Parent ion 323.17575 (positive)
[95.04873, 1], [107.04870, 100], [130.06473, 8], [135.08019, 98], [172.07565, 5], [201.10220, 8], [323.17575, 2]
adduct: [M+H]+
candidate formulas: C20H22N2O2 (+1.1 ppm), C14H28Cl2N4 (-2.0 ppm), C17H26ClF3 (+3.0 ppm), C15H23ClN6 (+3.7 ppm), C10H23FN8OS (-4.6 ppm); 15 CHNOPSFCl formulas within 5 ppm
formula: C20H22N2O2
groups: amide, benzene ring, indole
smiles: CCOc1ccc(CNC(=O)CCc2cccc3[nH]ccc23)cc1
name: N-[(4-ETHOXYPHENYL)METHYL]-3-(1H-INDOL-4-YL)PROPANAMIDE
instrument: Orbitrap ID-X
collision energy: merged NCE 15/20/60
